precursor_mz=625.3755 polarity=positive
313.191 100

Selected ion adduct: [2M+H]+. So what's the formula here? C19H24N2O2. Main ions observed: 313.191 C19H25N2O2+. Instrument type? Bruker timsTOF Pro 2. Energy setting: 20 eV. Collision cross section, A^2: 250.7.
